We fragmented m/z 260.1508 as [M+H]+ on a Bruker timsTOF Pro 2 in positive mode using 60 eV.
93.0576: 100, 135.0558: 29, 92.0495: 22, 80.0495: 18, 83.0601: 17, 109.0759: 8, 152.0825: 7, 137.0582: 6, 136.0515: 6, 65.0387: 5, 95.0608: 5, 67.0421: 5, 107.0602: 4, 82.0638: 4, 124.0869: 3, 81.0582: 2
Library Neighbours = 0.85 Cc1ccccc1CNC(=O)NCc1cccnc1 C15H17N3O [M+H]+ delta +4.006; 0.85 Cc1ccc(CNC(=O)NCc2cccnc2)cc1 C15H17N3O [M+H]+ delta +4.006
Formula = C13H17N5O
Precursor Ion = C13H18N5O+
Smiles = Cc1nn(C)c(C)c1NC(=O)NCc1cccnc1
